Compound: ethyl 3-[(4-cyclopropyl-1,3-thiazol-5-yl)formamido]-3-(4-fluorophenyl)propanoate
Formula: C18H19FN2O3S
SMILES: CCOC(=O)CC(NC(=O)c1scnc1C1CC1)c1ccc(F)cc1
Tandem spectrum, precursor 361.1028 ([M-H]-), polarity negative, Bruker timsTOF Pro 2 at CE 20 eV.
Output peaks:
strong (>30%): 124.0221 [C6H6NS-] 167.0278 [C7H7N2OS-] 361.1030 [C18H18FN2O3S-]
medium (5-30%): 87.0450 [C4H7O2-] 97.0121 165.0355 [C9H6FO2-] 236.0731 [C12H11FNO3-] 315.0608 [C16H12FN2O2S-]
weak (<5%): 216.0665 [C12H10NO3-] 341.0961 [C18H17N2O3S-]
Collision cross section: 186.9
